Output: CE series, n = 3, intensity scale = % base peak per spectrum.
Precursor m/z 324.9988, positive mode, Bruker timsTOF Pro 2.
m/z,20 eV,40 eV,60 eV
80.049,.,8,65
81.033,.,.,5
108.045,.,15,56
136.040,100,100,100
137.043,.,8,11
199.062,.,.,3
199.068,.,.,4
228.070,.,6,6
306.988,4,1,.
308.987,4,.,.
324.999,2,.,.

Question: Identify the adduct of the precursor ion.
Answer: [M+H]+
Question: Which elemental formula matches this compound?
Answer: C13H10BrFN2O2
Question: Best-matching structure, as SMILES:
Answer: c1cc(C(=O)Nc2ccc(F)c(Br)c2)c(=O)[nH]c1C
Question: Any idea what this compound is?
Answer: N-(3-bromo-4-fluorophenyl)-6-methyl-2-oxo-1,2-dihydropyridine-3-carboxamide
